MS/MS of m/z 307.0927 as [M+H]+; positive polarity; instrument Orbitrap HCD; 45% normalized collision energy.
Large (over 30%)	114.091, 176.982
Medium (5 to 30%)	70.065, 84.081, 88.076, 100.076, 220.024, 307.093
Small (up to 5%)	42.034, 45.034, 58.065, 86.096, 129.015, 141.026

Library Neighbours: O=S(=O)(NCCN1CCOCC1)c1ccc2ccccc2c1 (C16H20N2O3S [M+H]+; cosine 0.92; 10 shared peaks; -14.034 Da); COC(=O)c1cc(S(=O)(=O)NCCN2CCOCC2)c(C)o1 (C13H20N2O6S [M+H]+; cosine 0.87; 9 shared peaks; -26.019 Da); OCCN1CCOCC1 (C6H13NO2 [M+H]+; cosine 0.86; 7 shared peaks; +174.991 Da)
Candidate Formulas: C12H16F2N2O3S (+1.5 ppm), C7H20ClN4O5P (-1.8 ppm), C11H15FN2O7 (-3.0 ppm); 33 CHNOPSFCl formulas within 5 ppm
Formula: C12H16F2N2O3S
Precursor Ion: C12H17F2N2O3S+
Groups: tertiary amine, sulfonamide, benzene ring, morpholine, aryl fluoride
Name: 2,6-difluoro-N-[2-(4-morpholinyl)ethyl]benzenesulfonamide
Smiles: O=S(=O)(NCCN1CCOCC1)c1c(F)cccc1F
